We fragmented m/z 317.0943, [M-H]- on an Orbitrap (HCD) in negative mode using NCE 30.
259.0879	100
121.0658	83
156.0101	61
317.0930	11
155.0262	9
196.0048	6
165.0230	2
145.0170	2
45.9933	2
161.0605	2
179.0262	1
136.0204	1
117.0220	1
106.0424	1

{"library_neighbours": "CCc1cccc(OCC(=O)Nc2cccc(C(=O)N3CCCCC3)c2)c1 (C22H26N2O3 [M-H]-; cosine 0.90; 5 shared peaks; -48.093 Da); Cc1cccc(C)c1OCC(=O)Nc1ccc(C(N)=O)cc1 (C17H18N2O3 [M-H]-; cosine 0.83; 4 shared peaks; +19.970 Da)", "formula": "C16H15FN2O4", "smiles": "CCc1ccc(OCC(=O)Nc2ccc(F)c([N+](=O)[O-])c2)cc1"}
